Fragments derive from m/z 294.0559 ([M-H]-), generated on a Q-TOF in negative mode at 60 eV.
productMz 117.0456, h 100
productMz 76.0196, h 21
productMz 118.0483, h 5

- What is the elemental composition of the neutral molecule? C12H13N3O4S
- Interpret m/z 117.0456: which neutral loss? C5H7NO4S
- Structure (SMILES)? Cc1ncc(S(=O)(=O)N2CCCC2C(=O)O)cc1C#N
